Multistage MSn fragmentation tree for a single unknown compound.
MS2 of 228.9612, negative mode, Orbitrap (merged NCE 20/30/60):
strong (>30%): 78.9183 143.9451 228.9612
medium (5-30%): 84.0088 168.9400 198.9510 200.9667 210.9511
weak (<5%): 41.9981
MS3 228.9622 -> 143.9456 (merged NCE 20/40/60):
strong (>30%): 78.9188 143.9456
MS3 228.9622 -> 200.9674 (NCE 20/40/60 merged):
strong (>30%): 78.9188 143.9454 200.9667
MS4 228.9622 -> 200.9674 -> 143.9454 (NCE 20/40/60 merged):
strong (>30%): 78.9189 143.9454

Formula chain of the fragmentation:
C7H6BrN2O2- -(C3H3NO2)-> C4H3BrN-
C7H6BrN2O2- -(CO)-> C6H6BrN2O- -(C2H3NO)-> C4H3BrN-
1. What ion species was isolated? [M-H]-
2. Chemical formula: C7H7BrN2O2
3. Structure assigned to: Mukanadin C
4. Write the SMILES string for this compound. O=C1NCC(O)n2cc(Br)cc21
